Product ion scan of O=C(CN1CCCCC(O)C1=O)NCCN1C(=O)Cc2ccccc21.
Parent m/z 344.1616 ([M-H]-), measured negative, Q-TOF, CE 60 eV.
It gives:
# M/Z;rel_int;Annotation
83.026;0.020;C3H3N2O-
116.050;0.151;C8H6N-
131.037;0.171;C8H5NO-
132.045;1.000;C8H6NO-
144.046;0.155;C9H6NO-
158.061;0.042;C10H8NO-
175.088;0.233;C10H11N2O-
Ion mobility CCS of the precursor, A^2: 180.8
